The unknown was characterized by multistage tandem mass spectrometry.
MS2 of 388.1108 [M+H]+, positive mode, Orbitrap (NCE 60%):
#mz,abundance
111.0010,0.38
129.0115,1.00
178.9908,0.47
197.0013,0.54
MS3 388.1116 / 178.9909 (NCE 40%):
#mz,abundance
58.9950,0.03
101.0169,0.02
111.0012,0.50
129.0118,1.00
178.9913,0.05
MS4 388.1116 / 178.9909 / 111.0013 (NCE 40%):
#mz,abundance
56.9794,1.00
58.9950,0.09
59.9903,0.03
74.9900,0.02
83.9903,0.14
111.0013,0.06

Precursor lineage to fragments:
C22H18N3O2S+, minus C15H15N gives C7H3N2O2S+
formula: C22H17N3O2S
smiles: O=C(c1cnc2sccn2c1=O)N1Cc2ccccc2C(c2ccccc2)C1
